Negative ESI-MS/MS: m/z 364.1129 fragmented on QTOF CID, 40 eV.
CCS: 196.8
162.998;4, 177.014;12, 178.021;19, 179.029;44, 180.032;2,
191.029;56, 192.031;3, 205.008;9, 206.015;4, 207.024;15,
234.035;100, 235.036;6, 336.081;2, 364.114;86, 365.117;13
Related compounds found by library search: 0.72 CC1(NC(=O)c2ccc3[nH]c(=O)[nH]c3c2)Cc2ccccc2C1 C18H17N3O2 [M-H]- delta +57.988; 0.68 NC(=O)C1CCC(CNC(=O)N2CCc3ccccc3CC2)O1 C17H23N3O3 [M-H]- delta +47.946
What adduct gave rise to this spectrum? [M-H]-
Molecule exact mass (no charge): 365.1198
Which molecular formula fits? C20H19N3O2S
Formula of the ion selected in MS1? C20H18N3O2S-
Structure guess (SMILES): Cc1nc2sc(C(=O)N3CC=C(c4ccccc4)CC3)c(C)c2c(=O)[nH]1
